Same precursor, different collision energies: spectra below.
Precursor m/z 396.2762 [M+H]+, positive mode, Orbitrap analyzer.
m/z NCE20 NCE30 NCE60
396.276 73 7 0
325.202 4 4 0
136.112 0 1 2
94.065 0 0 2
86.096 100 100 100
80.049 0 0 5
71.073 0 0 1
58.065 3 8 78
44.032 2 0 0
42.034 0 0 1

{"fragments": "86.096 C5H12N+, 58.065 C3H8N+", "formula": "C23H33N5O", "smiles": "Cc1nc2cc(NC(=O)C(CC(C)C)n3cccc3)ccc2n1CCCN(C)C"}
